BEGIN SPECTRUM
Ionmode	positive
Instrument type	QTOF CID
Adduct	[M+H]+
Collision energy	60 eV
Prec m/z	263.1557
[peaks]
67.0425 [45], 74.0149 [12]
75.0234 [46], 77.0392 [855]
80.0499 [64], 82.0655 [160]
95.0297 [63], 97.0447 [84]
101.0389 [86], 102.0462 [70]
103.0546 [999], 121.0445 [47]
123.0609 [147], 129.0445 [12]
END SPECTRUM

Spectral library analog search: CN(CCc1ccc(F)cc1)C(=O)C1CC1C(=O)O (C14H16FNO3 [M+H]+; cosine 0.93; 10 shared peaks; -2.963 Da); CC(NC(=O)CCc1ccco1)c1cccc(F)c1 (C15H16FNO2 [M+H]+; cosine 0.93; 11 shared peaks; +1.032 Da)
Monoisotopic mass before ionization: 262.1481
Identify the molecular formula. C15H19FN2O
What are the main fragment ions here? 123.0609 C8H8F+, 103.0546 C8H7+, 82.0655 C5H8N+
Compound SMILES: CC(NC1CC(=O)N(C2CC2)C1)c1cccc(F)c1
